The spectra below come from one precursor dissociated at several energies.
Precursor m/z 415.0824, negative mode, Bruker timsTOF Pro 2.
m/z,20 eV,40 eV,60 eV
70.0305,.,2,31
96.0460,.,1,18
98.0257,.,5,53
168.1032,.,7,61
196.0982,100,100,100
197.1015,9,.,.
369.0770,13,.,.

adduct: [M+HCOO]-
fragments: 369.0770 C17H19Cl2N2O3-, 196.0982 C10H14NO3-, 168.1032 C9H14NO2-, 98.0257 C4H4NO2-, 96.0460 C5H6NO-, 70.0305 C3H4NO-
formula: C17H20Cl2N2O3
smiles: CC(NC(=O)C1CC(=O)N(c2cc(Cl)cc(Cl)c2)C1)C1CCCO1
